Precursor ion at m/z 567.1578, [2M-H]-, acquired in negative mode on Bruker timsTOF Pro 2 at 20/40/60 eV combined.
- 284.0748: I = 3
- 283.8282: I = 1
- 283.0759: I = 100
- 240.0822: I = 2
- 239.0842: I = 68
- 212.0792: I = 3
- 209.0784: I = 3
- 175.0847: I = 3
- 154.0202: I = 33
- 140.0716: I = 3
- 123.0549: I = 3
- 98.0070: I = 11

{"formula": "C12H16N2O4S", "fragments": "283.0759 C12H15N2O4S-; 98.0070 C4H4NS-", "groups": "carboxylic acid; amide; thiazole", "smiles": "Cc1ncsc1C(=O)N(CC(=O)O)C1CCOCC1"}
